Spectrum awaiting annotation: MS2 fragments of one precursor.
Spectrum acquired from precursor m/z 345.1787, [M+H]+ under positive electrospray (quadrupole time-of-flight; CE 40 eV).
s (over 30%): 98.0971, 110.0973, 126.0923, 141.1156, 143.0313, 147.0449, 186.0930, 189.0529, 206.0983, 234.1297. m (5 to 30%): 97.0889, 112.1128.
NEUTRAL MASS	344.1712
PRECURSOR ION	C17H24F3N2O2+
FRAGMENTS	189.0529 C9H8F3O+; 141.1156 C8H15NO+; 126.0923 C7H12NO+; 110.0973 C7H12N+; 98.0971 C6H12N+
FORMULA	C17H23F3N2O2
GROUPS	amide, secondary amine, benzene ring, piperidine, trifluoromethyl
SMILES	c1ccc(OC(C)C(=O)N2CCCC(CNC)C2)c(C(F)(F)F)c1
NAME	1-{3-[(methylamino)methyl]piperidin-1-yl}-2-[2-(trifluoromethyl)phenoxy]propan-1-one
